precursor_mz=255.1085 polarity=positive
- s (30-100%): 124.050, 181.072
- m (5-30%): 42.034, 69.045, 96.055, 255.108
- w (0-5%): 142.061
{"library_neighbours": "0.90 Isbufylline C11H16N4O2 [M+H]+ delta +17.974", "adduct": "[M+H]+", "neutral_mass": "254.1015", "candidate_formulas": "C10H22O3S2 (+0.7 ppm), C10H14N4O4 (-1.1 ppm), C10H20ClFN2S (-3.0 ppm), C12H21Cl2F (+3.1 ppm), C11H15FN4S (+4.2 ppm); 7 CHNOPSFCl formulas within 5 ppm", "formula": "C10H14N4O4", "class": "Organoheterocyclic compounds > Imidazopyrimidines > Purines and purine derivatives", "np_class": "Alkaloids / Pseudoalkaloids / Purine alkaloids", "smiles": "Cn1c(=O)n(C)c(=O)c2c1ncn2CC(O)CO", "name": "dyphylline", "instrument": "Orbitrap ID-X, MSn scans merged into one pseudo-MS2", "collision_energy": "stepped or merged NCE 20/30/40/60"}
